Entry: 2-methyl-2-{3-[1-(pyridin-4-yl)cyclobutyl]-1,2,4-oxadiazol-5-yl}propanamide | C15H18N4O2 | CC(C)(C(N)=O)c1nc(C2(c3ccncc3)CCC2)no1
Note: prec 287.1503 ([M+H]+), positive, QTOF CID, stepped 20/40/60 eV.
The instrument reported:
79.042/2
86.061/4
104.050/10
117.058/5
130.066/5
131.061/80
132.070/9
146.072/22
147.057/15
172.051/2
200.082/10
214.098/14
215.106/18
259.120/75
287.151/100
